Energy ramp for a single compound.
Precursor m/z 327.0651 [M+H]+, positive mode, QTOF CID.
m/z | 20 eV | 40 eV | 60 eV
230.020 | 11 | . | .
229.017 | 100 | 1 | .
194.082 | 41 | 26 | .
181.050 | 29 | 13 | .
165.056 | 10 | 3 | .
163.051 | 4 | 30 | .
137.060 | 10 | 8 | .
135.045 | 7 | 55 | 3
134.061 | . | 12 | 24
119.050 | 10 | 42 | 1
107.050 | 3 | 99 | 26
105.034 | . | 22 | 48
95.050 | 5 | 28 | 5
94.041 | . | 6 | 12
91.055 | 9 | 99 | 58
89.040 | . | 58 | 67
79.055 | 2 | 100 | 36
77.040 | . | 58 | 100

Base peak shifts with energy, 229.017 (C9H9O5S+) first, then 77.040 (C6H5+) at the top of the ramp.
1. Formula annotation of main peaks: 229.017 C9H9O5S+, 165.056 C9H9O3+, 135.045 C8H7O2+, 119.050 C8H7O+, 107.050 C7H7O+, 105.034 C7H5O+, 91.055 C7H7+, 89.040 C7H5+
2. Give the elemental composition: C13H14N2O6S
3. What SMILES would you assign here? COc1ccc(CC(=O)O)cc1S(=O)(=O)Nc1cnoc1C
